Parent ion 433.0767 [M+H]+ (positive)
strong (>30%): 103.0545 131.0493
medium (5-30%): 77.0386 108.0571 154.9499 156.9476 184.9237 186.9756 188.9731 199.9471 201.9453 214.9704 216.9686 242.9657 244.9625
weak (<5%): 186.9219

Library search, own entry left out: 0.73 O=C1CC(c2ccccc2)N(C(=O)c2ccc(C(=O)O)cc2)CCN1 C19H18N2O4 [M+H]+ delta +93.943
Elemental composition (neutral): C20H21BrN2O4
Parent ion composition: C20H22BrN2O4+
Which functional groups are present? amide; lactam; methoxy; benzene ring; aryl bromide
Structure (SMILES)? COc1cc(C(=O)N2CCNC(=O)CC2c2ccccc2)cc(OC)c1Br
Instrument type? Bruker timsTOF Pro 2
Which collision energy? 60 eV
Collision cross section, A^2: 191.9
